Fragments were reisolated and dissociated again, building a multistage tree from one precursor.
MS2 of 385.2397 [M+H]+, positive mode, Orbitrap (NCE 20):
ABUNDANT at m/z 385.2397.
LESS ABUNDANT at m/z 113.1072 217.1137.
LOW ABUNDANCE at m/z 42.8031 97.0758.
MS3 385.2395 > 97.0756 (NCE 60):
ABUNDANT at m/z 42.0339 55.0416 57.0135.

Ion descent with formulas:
C22H30FN4O+ -(C17H21FN2O)-> C5H9N2+
Q: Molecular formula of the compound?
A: C22H29FN4O
Q: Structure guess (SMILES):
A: CN1CCN(CC#CCOC2CCN(Cc3ccc(C#N)cc3F)CC2)CC1
